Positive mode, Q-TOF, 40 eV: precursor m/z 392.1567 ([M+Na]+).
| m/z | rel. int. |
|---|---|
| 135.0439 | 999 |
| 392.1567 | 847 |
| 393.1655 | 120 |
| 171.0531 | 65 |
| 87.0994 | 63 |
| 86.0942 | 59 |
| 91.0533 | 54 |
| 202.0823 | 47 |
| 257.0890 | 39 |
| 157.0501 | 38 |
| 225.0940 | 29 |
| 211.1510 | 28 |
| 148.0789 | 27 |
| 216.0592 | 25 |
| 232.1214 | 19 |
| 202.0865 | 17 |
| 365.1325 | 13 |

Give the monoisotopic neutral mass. 369.1689
Precursor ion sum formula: C20H23N3NaO4+
Which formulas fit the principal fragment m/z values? 257.0890 C12H14N2NaO3+, 171.0531 C8H8N2NaO+, 135.0439 C8H7O2+, 91.0533 C7H7+
Ion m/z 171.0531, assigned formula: C8H8N2NaO+
Which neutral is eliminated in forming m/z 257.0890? C8H9NO
Formula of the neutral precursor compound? C20H23N3O4
IHD? 11
Groups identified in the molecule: amide; tertiary amine; benzene ring
Top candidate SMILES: CCN(CC(=O)Nc1ccccc1)CC(=O)Nc1ccc2c(c1)OCCO2
Identity: 2-({[(2,3-dihydro-1,4-benzodioxin-6-yl)carbamoyl]methyl}(ethyl)amino)-N-phenylacetamide
